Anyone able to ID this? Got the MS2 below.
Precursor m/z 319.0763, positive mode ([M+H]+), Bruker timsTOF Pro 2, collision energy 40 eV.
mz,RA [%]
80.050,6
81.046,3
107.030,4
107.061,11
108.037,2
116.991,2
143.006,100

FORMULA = C15H12ClFN4O
SMILES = Fc1ccc(Cc2noc(C3(n4cccn4)CC3)n2)cc1Cl
